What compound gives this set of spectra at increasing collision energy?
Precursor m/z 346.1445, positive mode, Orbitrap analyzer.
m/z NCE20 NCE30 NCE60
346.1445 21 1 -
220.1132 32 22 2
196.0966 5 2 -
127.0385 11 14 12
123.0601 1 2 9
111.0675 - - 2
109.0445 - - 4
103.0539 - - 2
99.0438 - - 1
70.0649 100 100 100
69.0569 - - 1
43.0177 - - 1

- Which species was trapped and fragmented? [M+H]+
- Annotate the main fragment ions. 220.1132 C13H15FNO+, 127.0385 C6H7O3+, 70.0649 C4H8N+
- MolecularFormula: C19H20FNO4
- Candidate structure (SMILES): Cc1cc(OC2CCN(C(=O)CCc3ccccc3F)C2)cc(=O)o1
